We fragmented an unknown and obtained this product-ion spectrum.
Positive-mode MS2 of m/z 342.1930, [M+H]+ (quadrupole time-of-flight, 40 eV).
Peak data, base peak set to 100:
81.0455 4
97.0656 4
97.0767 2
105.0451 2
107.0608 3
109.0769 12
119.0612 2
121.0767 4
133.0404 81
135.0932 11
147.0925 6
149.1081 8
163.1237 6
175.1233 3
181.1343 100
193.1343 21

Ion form [M+H]+; neutral M computed as 342.1930 - 1.0073 = 341.1857.
32 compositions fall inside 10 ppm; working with C18H23N5O2 (+1.6 ppm; RDBE 10).
Main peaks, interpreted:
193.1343 C11H17N2O+, loss of C7H7N3O
181.1343 C10H17N2O+, loss of C8H7N3O
163.1237 C10H15N2+, loss of C8H9N3O2
149.1081 C9H13N2+, loss of C9H11N3O2
147.0925 C9H11N2+, loss of C9H13N3O2
135.0932 C8H11N2+, loss of C10H13N3O2
133.0404 C7H5N2O+, loss of C11H19N3O
109.0769 C6H9N2+, loss of C12H15N3O2
81.0455 C4H5N2+, loss of C14H19N3O2
Record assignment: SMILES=CCn1nccc1C1OCCCC1CNC(=O)c1cc(C#N)[nH]c1C; formula=C18H23N5O2
